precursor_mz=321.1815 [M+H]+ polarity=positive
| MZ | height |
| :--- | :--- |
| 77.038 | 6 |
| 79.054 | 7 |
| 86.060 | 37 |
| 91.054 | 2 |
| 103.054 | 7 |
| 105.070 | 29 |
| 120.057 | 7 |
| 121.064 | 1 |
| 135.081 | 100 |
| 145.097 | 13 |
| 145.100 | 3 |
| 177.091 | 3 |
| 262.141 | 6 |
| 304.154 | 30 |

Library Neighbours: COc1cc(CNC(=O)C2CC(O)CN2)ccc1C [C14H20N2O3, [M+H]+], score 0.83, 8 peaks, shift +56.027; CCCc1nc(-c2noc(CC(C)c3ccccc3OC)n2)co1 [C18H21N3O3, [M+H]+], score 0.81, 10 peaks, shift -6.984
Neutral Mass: 320.1736
Candidate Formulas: C17H24N2O4 (+1.9 ppm), C15H26F2N2OS (+2.6 ppm), C15H29O5P (-3.2 ppm), C17H25ClN4 (-8.0 ppm); 26 CHNOPSFCl formulas within 10 ppm
Formula: C17H24N2O4
Precursor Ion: C17H25N2O4+
Fragments: 304.154 C17H22NO4+, 145.097 C6H13N2O2+, 135.081 C9H11O+, 120.057 C8H8O+, 105.070 C8H9+, 103.054 C8H7+, 86.060 C4H8NO+, 79.054 C6H7+
Neutral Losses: H3N (ammonia) to 304.154
Smiles: C1(CC(N)=O)COCCN1C(=O)CC(C)c1ccccc1OC
Instrument: Bruker timsTOF Pro 2
Collision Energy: 20/40/60 eV combined
Ccs: 169.0
